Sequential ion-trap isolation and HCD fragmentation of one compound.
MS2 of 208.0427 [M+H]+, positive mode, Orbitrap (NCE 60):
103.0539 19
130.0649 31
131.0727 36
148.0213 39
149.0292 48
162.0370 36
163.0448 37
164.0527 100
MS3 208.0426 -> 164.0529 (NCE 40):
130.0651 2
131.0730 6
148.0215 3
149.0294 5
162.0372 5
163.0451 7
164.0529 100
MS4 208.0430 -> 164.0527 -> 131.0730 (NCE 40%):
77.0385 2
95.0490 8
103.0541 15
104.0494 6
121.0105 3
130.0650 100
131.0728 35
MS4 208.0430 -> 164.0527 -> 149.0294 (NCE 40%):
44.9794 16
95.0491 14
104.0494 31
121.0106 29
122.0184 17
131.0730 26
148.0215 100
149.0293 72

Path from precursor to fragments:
C10H10NO2S+ -(CO2)-> C9H10NS+ -(HS)-> C9H9N+
C10H10NO2S+ -(CO2)-> C9H10NS+ -(CH3)-> C8H7NS+
What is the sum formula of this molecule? C10H9NO2S. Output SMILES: Cc1c(C(=O)O)sc2nccc(C)c12.
